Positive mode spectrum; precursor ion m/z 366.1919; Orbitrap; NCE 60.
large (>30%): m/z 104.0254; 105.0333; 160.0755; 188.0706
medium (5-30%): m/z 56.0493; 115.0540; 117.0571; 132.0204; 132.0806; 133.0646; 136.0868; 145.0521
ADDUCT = [M+H]+
NEUTRAL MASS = 365.1852
FORMULA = C20H23N5O2
DIAGNOSTIC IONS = 105.0333 = benzoyl
NAME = N-cyclopropyl-4-[4-(pyridazin-3-yl)-1,4-diazepane-1-carbonyl]benzamide
SMILES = O=C(NC1CC1)c1ccc(C(=O)N2CCCN(c3cccnn3)CC2)cc1
